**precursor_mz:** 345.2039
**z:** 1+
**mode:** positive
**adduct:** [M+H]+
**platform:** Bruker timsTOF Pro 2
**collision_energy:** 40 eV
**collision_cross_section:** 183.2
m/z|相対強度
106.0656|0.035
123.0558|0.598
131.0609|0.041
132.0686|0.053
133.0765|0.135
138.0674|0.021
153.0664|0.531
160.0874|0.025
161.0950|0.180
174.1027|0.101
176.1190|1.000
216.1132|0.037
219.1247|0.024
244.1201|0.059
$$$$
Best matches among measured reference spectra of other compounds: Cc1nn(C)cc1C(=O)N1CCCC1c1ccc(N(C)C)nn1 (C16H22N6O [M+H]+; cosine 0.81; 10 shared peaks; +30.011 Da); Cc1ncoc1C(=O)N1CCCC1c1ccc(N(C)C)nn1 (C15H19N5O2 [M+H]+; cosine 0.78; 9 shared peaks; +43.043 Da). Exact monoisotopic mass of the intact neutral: 344.1961. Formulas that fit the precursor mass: C17H24N6O2 (+1.6 ppm), C11H26F2N6O4 (-5.0 ppm), C18H33O2PS (+7.9 ppm); 38 CHNOPSFCl formulas within 10 ppm. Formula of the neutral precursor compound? C17H24N6O2. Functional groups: amide, methoxy, pyrrolidine, pyrazole. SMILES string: COCc1nn(C)cc1C(=O)N1CCCC1c1ccc(N(C)C)nn1.
